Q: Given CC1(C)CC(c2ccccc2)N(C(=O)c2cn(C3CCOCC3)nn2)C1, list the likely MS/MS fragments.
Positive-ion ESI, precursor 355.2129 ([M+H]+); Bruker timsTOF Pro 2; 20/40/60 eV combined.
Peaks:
**>30%** 117.071	230.118	355.213
**5-30%** 91.055	115.055	154.087	159.117	174.128	180.078	197.104	209.104	226.124	243.150	255.150	299.212	327.208
